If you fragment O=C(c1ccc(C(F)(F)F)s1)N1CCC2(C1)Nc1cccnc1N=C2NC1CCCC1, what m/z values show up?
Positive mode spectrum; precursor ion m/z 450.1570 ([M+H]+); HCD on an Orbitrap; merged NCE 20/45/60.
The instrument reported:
DOMINANT (>30%): 160.0868 [C9H10N3+] 450.1563 [C21H23F3N5OS+] | INTERMEDIATE (5-30%): 146.0712 [C8H8N3+] 170.0713 [C10H8N3+] 173.0823 [C9H9N4+] 178.9774 [C6H2F3OS+] 186.0901 [C10H10N4+] 187.0979 [C10H11N4+] 241.1448 [C14H17N4+] 355.0829 365.0673 [C16H12F3N4OS+] | MINOR (<5%): 382.0940 [C16H15F3N5OS+]
